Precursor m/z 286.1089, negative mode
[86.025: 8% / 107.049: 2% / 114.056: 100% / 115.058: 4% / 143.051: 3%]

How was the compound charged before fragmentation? [M-H]-. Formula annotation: C16H17NO4. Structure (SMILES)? Cc1ccc2c(CC(=O)N3CCCC3C(=O)O)coc2c1. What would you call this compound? 1-[2-(6-methyl-1-benzofuran-3-yl)acetyl]pyrrolidine-2-carboxylic acid. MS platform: Bruker timsTOF Pro 2. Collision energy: 60 eV. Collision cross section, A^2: 172.3.
